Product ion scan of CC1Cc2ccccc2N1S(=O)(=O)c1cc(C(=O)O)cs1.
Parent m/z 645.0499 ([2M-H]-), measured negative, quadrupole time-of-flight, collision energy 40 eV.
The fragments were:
strong (>30%): 196.044 [C9H10NO2S-]
medium (5-30%): 80.982 [C4HS-] 132.081 [C9H10N-]
weak (<5%): 64.971 [HO2S-] 132.077 322.021 [C14H12NO4S2-]
CCS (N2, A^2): 231.8
